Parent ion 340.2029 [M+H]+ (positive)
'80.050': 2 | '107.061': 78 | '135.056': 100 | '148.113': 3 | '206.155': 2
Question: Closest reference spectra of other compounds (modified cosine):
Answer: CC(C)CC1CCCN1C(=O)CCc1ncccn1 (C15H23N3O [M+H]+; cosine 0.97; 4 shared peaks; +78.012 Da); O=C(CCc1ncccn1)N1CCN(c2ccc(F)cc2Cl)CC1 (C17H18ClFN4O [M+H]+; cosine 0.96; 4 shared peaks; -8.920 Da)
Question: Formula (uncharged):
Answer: C20H25N3O2
Question: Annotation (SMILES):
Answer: Cc1ccc(C)c(C2CN(C(=O)CCc3ccncn3)C(C)CO2)c1
Question: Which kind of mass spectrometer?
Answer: Bruker timsTOF Pro 2
Question: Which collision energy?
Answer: 40 eV
Question: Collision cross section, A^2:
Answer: 178.3
